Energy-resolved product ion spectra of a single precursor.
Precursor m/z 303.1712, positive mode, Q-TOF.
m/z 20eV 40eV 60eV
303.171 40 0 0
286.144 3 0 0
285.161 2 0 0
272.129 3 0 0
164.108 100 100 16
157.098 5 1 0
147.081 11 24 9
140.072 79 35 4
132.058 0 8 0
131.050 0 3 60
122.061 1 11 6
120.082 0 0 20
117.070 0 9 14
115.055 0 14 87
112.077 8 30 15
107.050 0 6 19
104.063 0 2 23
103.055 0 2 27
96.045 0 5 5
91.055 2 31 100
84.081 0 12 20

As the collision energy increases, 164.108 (C10H14NO+) gives way to 91.055 (C7H7+) as the dominant ion.
Question: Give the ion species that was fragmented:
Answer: [M+H]+
Question: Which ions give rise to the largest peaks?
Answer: 164.108 C10H14NO+; 147.081 C10H11O+; 140.072 C7H10NO2+; 131.050 C9H7O+; 122.061 C7H8NO+; 120.082 C8H10N+; 117.070 C9H9+; 115.055 C9H7+
Question: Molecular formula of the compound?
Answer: C17H22N2O3
Question: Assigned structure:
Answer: COc1cccc(C2(NC(=O)C3CCN(C)C(=O)C3)CC2)c1
